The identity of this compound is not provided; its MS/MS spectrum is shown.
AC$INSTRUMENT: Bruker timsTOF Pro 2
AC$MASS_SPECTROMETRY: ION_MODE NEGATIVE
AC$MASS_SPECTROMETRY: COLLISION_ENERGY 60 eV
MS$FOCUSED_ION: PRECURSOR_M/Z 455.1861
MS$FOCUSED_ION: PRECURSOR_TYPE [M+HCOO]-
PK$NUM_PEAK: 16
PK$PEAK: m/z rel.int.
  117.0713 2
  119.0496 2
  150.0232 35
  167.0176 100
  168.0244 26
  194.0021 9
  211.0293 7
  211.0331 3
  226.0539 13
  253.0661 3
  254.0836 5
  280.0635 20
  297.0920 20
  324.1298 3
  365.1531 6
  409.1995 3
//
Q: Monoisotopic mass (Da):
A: 410.1875
Q: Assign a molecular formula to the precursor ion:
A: C21H31N2O7S-
Q: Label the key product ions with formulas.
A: 280.0635 C13H14NO4S-; 167.0176 C8H7O2S-; 150.0232 C4H8NO3S-
Q: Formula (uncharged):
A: C20H30N2O5S
Q: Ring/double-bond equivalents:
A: 7
Q: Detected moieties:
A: amide; alcohol; sulfonamide; benzene ring; morpholine
Q: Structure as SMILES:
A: CC1(CO)CCCC1NC(=O)CCc1ccc(S(=O)(=O)N2CCOCC2)cc1
Q: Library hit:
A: N-[2-(hydroxymethyl)-2-methylcyclopentyl]-3-[4-(morpholine-4-sulfonyl)phenyl]propanamide
